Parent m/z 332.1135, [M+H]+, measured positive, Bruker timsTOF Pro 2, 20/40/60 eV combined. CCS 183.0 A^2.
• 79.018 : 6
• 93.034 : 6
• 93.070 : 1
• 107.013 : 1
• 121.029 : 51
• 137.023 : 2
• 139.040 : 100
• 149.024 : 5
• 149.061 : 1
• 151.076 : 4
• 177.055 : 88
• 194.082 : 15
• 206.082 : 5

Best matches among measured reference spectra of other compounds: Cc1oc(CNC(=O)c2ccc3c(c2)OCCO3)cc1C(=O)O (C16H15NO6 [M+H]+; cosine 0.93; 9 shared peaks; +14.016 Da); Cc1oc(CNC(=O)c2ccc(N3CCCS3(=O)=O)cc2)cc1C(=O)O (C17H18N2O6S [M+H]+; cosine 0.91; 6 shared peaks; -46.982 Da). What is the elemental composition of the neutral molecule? C17H17NO6. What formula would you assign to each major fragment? 194.082 C10H12NO3+; 177.055 C10H9O3+; 139.040 C7H7O3+; 121.029 C7H5O2+; 93.034 C6H5O+. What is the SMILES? c1(C)oc(CNC(=O)c2ccc3c(c2)OCCCO3)cc1C(=O)O. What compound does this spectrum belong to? 5-{[(3,4-dihydro-2H-1,5-benzodioxepin-7-yl)formamido]methyl}-2-methylfuran-3-carboxylic acid.
